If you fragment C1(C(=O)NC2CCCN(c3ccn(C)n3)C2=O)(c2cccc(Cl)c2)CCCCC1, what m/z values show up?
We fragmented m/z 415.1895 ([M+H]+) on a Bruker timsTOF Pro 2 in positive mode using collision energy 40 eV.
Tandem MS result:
mz,intensity
81.070,17
98.071,5
110.071,4
125.016,100
150.103,67
151.032,11
177.114,27
178.102,14
193.079,42
195.125,19
205.108,5
Ion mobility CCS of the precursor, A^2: 198.9
